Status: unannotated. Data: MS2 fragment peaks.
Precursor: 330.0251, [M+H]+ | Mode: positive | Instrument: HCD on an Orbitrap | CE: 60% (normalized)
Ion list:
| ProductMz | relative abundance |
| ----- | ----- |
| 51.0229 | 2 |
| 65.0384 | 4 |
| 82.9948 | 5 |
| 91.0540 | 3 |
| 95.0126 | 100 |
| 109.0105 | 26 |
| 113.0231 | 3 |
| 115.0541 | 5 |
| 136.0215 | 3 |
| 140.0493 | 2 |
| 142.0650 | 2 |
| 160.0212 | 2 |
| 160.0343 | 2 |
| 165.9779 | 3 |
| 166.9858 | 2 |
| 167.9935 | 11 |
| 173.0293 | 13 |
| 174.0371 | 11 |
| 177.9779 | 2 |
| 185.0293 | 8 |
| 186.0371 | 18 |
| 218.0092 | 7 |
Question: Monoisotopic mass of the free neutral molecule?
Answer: 329.0180
Question: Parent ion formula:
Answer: C16H12NO3S2+
Question: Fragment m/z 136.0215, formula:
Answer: C7H6NS+
Question: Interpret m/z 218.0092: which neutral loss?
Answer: C5H4O3
Question: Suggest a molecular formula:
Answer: C16H11NO3S2
Question: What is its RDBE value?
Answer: 12
Question: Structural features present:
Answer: ester, thioether, benzene ring, furan, thiazole, alkyne
Question: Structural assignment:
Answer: O=C(OCC#CCSc1nc2ccccc2s1)c1ccco1
